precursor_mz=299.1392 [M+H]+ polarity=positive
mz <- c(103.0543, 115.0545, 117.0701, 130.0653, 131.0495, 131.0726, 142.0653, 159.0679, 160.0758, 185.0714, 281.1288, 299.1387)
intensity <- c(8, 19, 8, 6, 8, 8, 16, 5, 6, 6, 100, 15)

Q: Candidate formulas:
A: C17H18N2O3 (+0.6 ppm), C10H18N8OS (-1.7 ppm), C14H22ClF3O (+2.7 ppm), C9H22N4O5S (+2.8 ppm); 34 CHNOPSFCl formulas within 10 ppm
Q: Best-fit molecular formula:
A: C17H18N2O3
Q: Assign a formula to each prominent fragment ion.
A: 281.1288 C17H17N2O2+; 142.0653 C10H8N+; 115.0545 C9H7+
Q: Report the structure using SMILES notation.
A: O=C(N1CCc2ccc(C(=O)O)cc2C1)C1(C#N)CCCC1
Q: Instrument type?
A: Bruker timsTOF Pro 2
Q: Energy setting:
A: stepped 20/40/60 eV
Q: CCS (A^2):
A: 173.0
